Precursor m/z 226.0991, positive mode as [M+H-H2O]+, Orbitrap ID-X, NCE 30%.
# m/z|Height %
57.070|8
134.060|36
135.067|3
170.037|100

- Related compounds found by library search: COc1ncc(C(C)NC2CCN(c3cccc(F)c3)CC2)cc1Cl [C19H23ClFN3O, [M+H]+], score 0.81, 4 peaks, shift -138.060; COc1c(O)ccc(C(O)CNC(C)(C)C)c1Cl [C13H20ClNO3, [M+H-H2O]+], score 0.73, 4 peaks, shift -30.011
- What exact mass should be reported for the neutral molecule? 243.1026
- Proposed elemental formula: C12H18ClNO2
- Give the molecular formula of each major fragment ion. 170.037 C8H9ClNO+, 134.060 C8H8NO+, 57.070 C4H9+
- Detected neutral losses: C4H8 (butene) to 170.037
- Determine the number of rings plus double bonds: 4
- What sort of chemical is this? Benzenoids > Phenols > Halophenols
- SMILES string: CC(C)(C)NCC(O)c1ccc(O)cc1Cl
- Assigned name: Hoku-81
